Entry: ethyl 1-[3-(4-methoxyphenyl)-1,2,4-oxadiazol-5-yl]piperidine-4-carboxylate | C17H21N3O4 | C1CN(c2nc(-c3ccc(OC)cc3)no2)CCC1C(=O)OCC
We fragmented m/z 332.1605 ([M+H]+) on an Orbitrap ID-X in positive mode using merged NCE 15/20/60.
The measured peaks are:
#1 56.0492 <16>
#2 67.0539 <34>
#3 69.0696 <12>
#4 84.0805 <63>
#5 110.0598 <10>
#6 112.1119 <5>
#7 128.0704 <33>
#8 147.0550 <6>
#9 156.1018 <100>
#10 184.0968 <100>
#11 202.1075 <15>
#12 332.1604 <23>
